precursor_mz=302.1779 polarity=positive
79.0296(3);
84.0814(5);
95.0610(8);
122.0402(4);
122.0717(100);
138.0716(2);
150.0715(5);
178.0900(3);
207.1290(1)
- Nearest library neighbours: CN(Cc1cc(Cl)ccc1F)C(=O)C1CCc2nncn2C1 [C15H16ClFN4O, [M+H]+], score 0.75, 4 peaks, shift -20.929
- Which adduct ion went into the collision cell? [M+H]+
- Formulas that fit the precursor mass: C16H20FN5 (+1.2 ppm), C11H26F2N3O2P (-8.1 ppm), C12H26ClF2N3O (-8.7 ppm), C9H25FN5O3P (+9.0 ppm), C18H23NO3 (+9.4 ppm); 15 CHNOPSFCl formulas within 10 ppm
- What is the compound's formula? C16H20FN5
- Which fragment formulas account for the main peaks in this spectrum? 150.0715 C9H9FN+; 122.0717 C6H8N3+; 95.0610 C5H7N2+
- Degrees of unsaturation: 9
- Molecular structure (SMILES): Fc1ccc(N2CCN(CCNc3cnccn3)CC2)cc1
- Which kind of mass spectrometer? Bruker timsTOF Pro 2
- CE: 40 eV
- Collision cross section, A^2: 172.9
